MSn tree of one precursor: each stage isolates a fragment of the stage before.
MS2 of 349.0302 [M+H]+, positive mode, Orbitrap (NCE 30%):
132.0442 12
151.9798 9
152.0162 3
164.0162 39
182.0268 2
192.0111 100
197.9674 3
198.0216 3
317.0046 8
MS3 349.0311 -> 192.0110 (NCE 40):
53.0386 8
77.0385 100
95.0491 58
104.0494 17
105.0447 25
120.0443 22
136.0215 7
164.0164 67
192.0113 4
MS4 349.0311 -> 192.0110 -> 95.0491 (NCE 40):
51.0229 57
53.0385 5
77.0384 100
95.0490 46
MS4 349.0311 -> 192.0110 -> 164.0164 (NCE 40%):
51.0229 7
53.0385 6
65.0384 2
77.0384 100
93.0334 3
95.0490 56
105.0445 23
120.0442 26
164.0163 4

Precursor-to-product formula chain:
C15H13N2O4S2+ -(C6H7NO2S)-> C9H6NO2S+ -(CO)-> C8H6NOS+
{"formula": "C15H12N2O4S2", "smiles": "COC(=O)c1sccc1NC(=O)CSc1nc2ccccc2o1"}
